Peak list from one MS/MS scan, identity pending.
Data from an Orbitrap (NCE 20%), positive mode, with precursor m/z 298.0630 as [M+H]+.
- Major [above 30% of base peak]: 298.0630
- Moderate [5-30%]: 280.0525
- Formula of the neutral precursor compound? C17H12ClNO2
- Moieties: ketone; benzene ring; pyridine; aryl chloride
- Please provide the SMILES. CC(=O)c1c(-c2ccccc2)c2cc(Cl)ccc2[nH]c1=O
